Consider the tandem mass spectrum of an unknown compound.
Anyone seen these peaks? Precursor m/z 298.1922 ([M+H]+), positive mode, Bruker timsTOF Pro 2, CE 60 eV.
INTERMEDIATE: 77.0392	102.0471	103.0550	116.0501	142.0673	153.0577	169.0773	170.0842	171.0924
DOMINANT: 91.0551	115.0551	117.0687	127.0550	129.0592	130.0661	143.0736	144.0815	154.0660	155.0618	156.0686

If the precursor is [M+H]+, then M = 298.1922 - 1.0073 = 297.1849 Da.
10 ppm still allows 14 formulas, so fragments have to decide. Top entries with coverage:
C18H23N3O +2.7 ppm, 85%
C8H21F2N9O +4.1 ppm, 55%
C11H20FN9 +7.9 ppm, 54%
Since C18H23N3O explains more fragment intensity than any rival, it was chosen (+2.7 ppm, RDBE 9).
Annotated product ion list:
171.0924 C11H11N2+, loss of C7H13NO
170.0842 C11H10N2+, loss of C7H14NO
156.0686 C10H8N2+, loss of C8H16NO
155.0618 C10H7N2+, loss of C8H17NO
154.0660 C11H8N+, loss of C7H16N2O
153.0577 C11H7N+, loss of C7H17N2O
142.0673 C10H8N+, loss of C8H16N2O
91.0551 C7H7+, loss of C11H17N3O
77.0392 C6H5+, loss of C12H19N3O; phenyl
Fragments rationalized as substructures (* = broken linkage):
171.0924 *Cc1cn[nH]c1-c1cccc(C)c1
170.0842 *Cc1cn[nH]c1-c1cccc(C)c1
156.0686 *c1cn[nH]c1-c1cccc(C)c1
155.0618 *c1cn[nH]c1-c1cccc(C)c1
Structure: Cc1cccc(-c2[nH]ncc2CN2CC(C3CCOC3)C2)c1 (C18H23N3O).
